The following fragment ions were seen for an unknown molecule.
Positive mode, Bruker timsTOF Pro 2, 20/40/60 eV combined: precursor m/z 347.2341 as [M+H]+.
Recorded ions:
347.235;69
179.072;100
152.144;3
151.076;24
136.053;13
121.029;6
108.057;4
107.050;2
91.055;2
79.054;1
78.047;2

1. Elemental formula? C20H30N2O3
2. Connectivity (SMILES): COc1cc(C)c(C(=O)NC2CCN(C3CCCC3)CC2)cc1OC
